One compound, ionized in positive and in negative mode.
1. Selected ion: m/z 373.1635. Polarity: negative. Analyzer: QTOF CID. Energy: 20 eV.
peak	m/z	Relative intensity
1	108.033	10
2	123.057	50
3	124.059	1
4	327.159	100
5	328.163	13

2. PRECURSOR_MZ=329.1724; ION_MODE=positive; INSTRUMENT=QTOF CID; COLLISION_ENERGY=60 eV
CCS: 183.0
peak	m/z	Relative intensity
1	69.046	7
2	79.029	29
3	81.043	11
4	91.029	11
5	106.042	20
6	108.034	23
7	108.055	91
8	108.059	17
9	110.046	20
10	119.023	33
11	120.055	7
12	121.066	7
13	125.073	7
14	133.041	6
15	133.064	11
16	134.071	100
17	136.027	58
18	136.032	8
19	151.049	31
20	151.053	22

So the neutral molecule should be 328.1653 from 373.1635 as [M+HCOO]-, 328.1651 from 329.1724 as [M+H]+.
Question: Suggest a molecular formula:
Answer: C16H20N6O2
Question: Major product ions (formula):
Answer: from the [M+H]+ precursor, 134.071 C7H8N3+; 108.055 C5H6N3+; 108.034 C5H4N2O+; 106.042 C5H4N3+; 79.029 C4H3N2+
Question: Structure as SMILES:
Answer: C1(NC(=O)Nc2ccc(OC)nc2)CCN(c2ncccn2)CC1
